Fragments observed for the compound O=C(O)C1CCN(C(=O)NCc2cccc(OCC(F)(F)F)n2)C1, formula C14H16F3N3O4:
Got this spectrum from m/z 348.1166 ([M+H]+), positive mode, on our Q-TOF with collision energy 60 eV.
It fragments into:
* mz=70.0658 rel=52 id=C4H8N+
* mz=78.0343 rel=30 id=C5H4N+
* mz=79.0427 rel=253
* mz=92.0501 rel=99
* mz=93.0583 rel=90
* mz=98.0609 rel=143 id=C5H8NO+
* mz=107.0373 rel=309
* mz=110.0219 rel=61
* mz=115.0363 rel=33
* mz=116.0714 rel=38 id=C5H10NO2+
* mz=121.0531 rel=271
* mz=127.0364 rel=347
* mz=142.0468 rel=131 id=C7H6F2N+
* mz=147.0427 rel=28
* mz=162.0537 rel=304 id=C7H7F3N+
* mz=190.0484 rel=1000 id=C8H7F3NO+
* mz=208.0586 rel=50
CCS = 172.5
